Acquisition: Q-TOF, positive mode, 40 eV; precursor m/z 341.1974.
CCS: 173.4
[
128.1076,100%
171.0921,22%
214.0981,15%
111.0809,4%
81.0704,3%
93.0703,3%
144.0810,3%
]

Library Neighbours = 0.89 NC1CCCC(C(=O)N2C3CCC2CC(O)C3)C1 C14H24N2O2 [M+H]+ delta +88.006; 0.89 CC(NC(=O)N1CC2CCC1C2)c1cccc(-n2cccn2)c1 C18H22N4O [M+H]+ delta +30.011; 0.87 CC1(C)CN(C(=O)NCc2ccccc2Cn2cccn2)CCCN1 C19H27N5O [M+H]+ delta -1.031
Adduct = [M+H]+
Candidate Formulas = C10H26FN8O2P (+0.3 ppm), C19H24N4O2 (+0.6 ppm), C9H22F2N10O2 (+1.8 ppm), C14H30FN2O4P (-7.6 ppm); 36 CHNOPSFCl formulas within 10 ppm
Formula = C19H24N4O2
Groups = urea, benzene ring, pyrrolidine, pyrazole
Smiles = O=C(NCCc1ccc(-n2cccn2)cc1)N1CCC2(CCOC2)C1
